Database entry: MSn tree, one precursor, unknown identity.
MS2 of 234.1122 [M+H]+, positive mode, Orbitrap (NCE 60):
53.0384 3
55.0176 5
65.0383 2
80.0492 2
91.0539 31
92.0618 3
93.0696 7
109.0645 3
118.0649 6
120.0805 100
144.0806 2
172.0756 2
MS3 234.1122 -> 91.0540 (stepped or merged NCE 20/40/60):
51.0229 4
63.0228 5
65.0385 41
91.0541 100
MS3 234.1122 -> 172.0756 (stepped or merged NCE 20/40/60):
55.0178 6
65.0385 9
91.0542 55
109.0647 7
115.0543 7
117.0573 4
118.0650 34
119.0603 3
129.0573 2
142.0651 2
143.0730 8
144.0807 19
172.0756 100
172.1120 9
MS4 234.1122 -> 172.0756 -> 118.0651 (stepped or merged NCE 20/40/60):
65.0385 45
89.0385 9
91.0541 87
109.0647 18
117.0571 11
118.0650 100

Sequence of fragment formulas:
C13H16NO3+ -(C6H9NO3)-> C7H7+
C13H16NO3+ -(C2H6O2)-> C11H10NO+ -(C3H2O)-> C8H8N+
formula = C13H15NO3
smiles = c1(N2CC(C(=O)O)CCC2=O)ccccc1C
name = 1-(2-methylphenyl)-6-oxopiperidine-3-carboxylic acid
